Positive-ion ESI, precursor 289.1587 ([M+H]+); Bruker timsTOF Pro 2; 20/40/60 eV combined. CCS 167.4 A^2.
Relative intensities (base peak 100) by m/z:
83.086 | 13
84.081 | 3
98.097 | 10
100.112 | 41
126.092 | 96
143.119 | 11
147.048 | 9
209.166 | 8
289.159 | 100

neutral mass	288.1508
precursor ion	C13H25N2O3S+
fragments	143.119 C7H15N2O+; 126.092 C7H12NO+; 100.112 C6H14N+; 98.097 C6H12N+; 83.086 C6H11+
formula	C13H24N2O3S
rdbe	3
groups	urea; pyrrolidine
smiles	CCC1CCN(C(=O)NCC2(CS(C)(=O)=O)CC2)C1
name	3-ethyl-N-{[1-(methanesulfonylmethyl)cyclopropyl]methyl}pyrrolidine-1-carboxamide
